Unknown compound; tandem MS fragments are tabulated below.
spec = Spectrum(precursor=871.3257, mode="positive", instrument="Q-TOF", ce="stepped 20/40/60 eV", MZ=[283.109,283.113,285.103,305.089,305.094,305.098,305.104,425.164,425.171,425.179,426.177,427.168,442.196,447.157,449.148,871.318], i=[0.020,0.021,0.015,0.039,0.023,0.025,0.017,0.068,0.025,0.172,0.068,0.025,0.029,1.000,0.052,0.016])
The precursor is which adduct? [2M+Na]+. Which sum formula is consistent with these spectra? C20H28N2O6S. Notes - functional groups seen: carboxylic acid, amide, sulfonamide, benzene ring, piperidine. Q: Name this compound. 2-(4-{2-[4-(piperidine-1-sulfonyl)phenyl]acetamido}oxan-4-yl)acetic acid. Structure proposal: O=C(O)CC1(NC(=O)Cc2ccc(S(=O)(=O)N3CCCCC3)cc2)CCOCC1.
